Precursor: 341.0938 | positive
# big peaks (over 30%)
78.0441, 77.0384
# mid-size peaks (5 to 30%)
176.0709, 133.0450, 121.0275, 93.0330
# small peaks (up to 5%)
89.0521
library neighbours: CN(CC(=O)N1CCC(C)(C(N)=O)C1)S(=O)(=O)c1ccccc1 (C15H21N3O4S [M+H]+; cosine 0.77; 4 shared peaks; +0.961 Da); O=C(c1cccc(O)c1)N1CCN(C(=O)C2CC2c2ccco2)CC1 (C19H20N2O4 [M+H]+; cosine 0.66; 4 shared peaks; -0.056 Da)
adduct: [M+Na]+
neutral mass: 318.1038
formula: C16H18N2O3S
fragments: 176.0709 C10H10NO2+, 77.0384 C6H5+
groups: carboxylic acid; amide; benzene ring; thiazole
smiles: CC(C)c1nc(C(=O)NCC(C(=O)O)c2ccccc2)cs1
instrument: Bruker timsTOF Pro 2
collision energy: 60 eV
ccs: 266.5
